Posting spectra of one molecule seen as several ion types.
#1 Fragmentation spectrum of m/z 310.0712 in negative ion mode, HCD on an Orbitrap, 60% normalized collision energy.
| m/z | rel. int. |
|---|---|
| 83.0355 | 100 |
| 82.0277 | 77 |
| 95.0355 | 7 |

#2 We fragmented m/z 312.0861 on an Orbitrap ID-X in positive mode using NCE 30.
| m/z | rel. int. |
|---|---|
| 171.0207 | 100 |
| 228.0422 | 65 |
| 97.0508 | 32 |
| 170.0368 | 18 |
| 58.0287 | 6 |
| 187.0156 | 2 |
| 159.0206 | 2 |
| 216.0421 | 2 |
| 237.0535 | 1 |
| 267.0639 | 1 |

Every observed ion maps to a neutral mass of 311.0785 from 310.0712 as [M-H]-; 311.0788 from 312.0861 as [M+H]+.
1. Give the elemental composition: C12H14ClN5O3
2. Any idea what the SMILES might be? COc1cc(CNc2ncn[nH]2)cc(Cl)c1OCC(N)=O
